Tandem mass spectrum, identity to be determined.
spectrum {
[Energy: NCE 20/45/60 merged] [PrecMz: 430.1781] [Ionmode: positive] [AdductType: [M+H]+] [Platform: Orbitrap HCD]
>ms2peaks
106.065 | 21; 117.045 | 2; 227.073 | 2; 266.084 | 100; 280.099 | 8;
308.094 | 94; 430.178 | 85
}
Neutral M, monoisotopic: 429.1713
Looking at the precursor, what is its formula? C23H21FN7O+
Proposed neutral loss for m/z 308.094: C7H10N2
Based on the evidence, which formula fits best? C23H20FN7O
What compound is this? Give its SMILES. O=C(CCc1nnc2c3cc(-c4ccc(F)cc4)nn3ccn12)NCCc1cccnc1
Proper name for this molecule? 3-[9-(4-FLUOROPHENYL)PYRAZOLO[1,5-A][1,2,4]TRIAZOLO[3,4-C]PYRAZIN-3-YL]-N-[2-(3-PYRIDINYL)ETHYL]PROPANAMIDE
